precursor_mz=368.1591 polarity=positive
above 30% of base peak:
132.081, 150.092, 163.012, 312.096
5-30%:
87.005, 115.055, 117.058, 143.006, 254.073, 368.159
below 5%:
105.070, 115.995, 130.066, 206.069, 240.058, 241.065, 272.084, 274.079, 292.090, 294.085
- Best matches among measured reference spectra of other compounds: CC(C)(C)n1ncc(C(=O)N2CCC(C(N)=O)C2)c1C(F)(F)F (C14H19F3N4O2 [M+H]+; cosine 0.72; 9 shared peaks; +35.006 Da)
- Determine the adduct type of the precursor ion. [M+H]+
- Deduce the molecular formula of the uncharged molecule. C18H20F3N3O2
- Key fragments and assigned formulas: 312.096 C14H13F3N3O2+, 254.073 C11H10F2N3O2+, 163.012 C5H2F3N2O+, 143.006 C5HF2N2O+, 132.081 C9H10N+
- Anyone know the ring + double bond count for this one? 9
- Compound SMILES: CC(C)(C)n1ncc(C(=O)N2CC(CO)c3ccccc32)c1C(F)(F)F
- Which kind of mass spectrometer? Bruker timsTOF Pro 2
- Which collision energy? stepped 20/40/60 eV
- CCS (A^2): 178.9
